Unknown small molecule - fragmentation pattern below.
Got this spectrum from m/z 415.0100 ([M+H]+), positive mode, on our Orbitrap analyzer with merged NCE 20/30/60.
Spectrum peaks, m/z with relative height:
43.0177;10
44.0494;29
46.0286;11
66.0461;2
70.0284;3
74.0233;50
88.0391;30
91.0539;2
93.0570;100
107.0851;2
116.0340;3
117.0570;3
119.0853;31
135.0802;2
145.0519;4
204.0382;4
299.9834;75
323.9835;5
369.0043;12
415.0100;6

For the [M+H]+ case the neutral comes to 415.0100 - 1.0073 = 414.0027 Da.
Allowing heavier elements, C16H13BrF2N2O4 fits at +0.1 ppm (RDBE 10).
Reading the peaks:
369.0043 C15H12BrF2N2O2+, loss of formic acid (or H2O + CO) (CH2O2)
323.9835 C14H9BrF2NO+, loss of C2H5NO3
299.9834 C12H9BrF2NO+, loss of C4H5NO3
93.0570 C6H7N+, loss of C10H7BrF2NO4
88.0391 C3H6NO2+, loss of C13H8BrF2NO2
74.0233 C2H4NO2+, loss of C14H10BrF2NO2
46.0286 CH4NO+, loss of C15H10BrF2NO3
44.0494 C2H6N+, loss of C14H8BrF2NO4
43.0177 C2H3O+, loss of C14H11BrF2N2O3
Fragment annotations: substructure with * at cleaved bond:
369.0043 *C(N)CC(=O)Nc1ccc(Oc2cc(F)c(F)cc2Br)cc1
299.9834 *Nc1ccc(Oc2cc(F)c(F)cc2Br)cc1
93.0570 *Nc1ccc(*)cc1
88.0391 *CC(N)C(=O)O
Compound: NC(CC(=O)Nc1ccc(Oc2cc(F)c(F)cc2Br)cc1)C(=O)O; Formula: C16H13BrF2N2O4
